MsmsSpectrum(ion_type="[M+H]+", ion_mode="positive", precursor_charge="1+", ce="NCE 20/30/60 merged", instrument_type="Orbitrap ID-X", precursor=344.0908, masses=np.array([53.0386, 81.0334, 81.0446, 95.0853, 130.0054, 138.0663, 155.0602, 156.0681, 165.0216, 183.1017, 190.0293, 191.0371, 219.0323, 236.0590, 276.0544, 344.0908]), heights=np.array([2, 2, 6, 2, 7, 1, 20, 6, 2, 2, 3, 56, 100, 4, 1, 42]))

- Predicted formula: C16H14ClN5O2
- Exercise: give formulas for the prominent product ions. 219.0323 C11H8ClN2O+, 191.0371 C10H8ClN2+, 156.0681 C10H8N2+, 155.0602 C10H7N2+, 81.0446 C4H5N2+
- Compound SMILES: O=C(Cn1cccn1)N1CCc2nc3ccc(Cl)cn3c(=O)c2C1
